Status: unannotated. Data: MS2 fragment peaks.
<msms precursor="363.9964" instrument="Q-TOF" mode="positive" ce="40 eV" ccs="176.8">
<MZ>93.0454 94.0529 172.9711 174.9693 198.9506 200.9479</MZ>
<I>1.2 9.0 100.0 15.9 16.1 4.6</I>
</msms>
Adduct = [M+H]+
Neutral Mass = 362.9888
Precursor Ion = C11H15BrN3O4S+
Formula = C11H14BrN3O4S
Groups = methoxy, urea, pyridine, aryl bromide
Name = 1-(3-bromopyridin-4-yl)-3-(4-methoxy-1,1-dioxo-1lambda6-thiolan-3-yl)urea
Smiles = COC1CS(=O)(=O)CC1NC(=O)Nc1ccncc1Br
